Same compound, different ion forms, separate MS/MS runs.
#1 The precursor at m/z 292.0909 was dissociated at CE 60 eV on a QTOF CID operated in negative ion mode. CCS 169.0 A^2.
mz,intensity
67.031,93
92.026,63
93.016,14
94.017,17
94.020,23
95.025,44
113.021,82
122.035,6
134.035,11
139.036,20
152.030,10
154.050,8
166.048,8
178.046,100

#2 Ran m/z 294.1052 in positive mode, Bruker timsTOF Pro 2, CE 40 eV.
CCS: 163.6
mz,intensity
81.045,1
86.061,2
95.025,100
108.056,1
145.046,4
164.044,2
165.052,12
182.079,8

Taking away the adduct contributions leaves 293.0982 from 292.0909 as [M-H]-, 293.0979 from 294.1052 as [M+H]+.
1. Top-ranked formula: C14H13F2N3O2
2. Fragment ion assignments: from the [M-H]- precursor, 178.046 C10H6F2N-; 139.036 C8H5F2-; 113.021 C6H3F2-; 95.025 C4H3N2O-; 92.026 C4H2N3-
3. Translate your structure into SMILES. O=C(c1cn[nH]c1)N1CC(O)CC1c1ccc(F)c(F)c1
